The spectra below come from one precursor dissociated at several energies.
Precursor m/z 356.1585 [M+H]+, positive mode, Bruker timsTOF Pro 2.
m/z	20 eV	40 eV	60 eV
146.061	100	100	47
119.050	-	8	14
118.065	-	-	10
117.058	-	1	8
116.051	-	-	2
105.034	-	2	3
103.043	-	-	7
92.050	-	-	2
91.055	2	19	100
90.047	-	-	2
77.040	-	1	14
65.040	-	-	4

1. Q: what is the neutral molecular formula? C17H20F3N3O2
2. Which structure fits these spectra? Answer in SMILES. COc1ccc(CNC2CCC(C(F)(F)F)N(C(C)=O)C2)cc1C#N
